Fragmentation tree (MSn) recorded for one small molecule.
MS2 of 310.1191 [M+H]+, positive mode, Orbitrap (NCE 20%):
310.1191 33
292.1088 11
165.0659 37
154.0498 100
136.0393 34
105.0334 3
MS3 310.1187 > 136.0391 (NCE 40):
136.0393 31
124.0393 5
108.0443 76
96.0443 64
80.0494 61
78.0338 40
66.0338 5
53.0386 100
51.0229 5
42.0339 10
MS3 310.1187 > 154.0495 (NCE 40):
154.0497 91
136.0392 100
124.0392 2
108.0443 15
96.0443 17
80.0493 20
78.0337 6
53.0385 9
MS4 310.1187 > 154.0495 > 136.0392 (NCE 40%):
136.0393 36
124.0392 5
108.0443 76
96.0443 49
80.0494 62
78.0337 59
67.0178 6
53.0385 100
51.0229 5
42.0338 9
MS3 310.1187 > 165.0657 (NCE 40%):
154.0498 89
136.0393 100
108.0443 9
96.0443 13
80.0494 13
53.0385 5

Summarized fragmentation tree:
C17H16N3O3+ -(C10H10N2O)-> C7H6NO2+
C17H16N3O3+ -(C9H7NO)-> C8H9N2O2+
What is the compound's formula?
C17H15N3O3
SMILES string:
Cn1cccc(C(=O)NCc2cc(-c3ccccc3)on2)c1=O
